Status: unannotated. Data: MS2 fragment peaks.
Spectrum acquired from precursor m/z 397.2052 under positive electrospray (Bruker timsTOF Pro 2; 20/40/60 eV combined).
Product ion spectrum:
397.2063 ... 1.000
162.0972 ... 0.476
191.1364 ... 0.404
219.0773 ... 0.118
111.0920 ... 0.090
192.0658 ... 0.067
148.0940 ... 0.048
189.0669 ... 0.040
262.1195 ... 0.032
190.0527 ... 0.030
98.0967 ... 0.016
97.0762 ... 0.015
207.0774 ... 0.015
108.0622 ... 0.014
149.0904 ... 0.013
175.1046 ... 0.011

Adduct [M+H]+ -> M = 397.2052 - 1.0073 = 396.1979 Da
Tolerance 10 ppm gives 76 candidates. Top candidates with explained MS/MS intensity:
C12H26F2N10OS -0.1 ppm, 98%
C14H24N10O4 -0.7 ppm, 98%
C19H26F2N4O3 +1.6 ppm, 98%
C17H28F4N4S +2.1 ppm, 98%
In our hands C19H26F2N4O3 and C14H24N10O4 covered the product ions equally; we went with C19H26F2N4O3 (+1.6 ppm, RDBE 8).
Fragment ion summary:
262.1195 C13H16N3O3+, loss of C6H11F2N
219.0773 C11H11N2O3+, loss of C8H16F2N2
191.1364 C9H17F2N2+, loss of C10H10N2O3
162.0972 C7H12F2N2+, loss of C12H15N2O3
148.0940 C7H12F2N+, loss of C12H15N3O3
111.0920 C6H11N2+, loss of C13H16F2N2O3
Structural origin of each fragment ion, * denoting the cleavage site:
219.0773 *Cc1nc2cc(OC)c(OC)cc2c(=O)[nH]1
191.1364 *CN1CCN(CC(F)F)C(CC)C1
111.0920 *N1CCN(*)C(CC)C1
Match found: C19H26F2N4O3 / CCC1CN(Cc2nc3cc(OC)c(OC)cc3c(=O)[nH]2)CCN1CC(F)F
